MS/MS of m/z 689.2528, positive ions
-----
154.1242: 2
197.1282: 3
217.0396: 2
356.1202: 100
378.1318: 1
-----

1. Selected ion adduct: [2M+Na]+
2. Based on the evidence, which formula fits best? C17H20FN3OS
3. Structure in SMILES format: Cc1csc(C(NC(=O)NC(C)c2ccc(F)cc2)C2CC2)n1
4. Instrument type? Bruker timsTOF Pro 2
5. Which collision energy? stepped 20/40/60 eV
6. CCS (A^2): 254.1
